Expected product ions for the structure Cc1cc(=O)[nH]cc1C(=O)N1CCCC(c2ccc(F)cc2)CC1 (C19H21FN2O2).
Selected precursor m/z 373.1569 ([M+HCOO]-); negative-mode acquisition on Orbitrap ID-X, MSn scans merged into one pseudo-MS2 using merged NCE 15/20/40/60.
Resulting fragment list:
strong (>30%): 107.038 327.151
medium (5-30%): 108.045 135.032
weak (<5%): 41.998 136.040 163.051 284.145
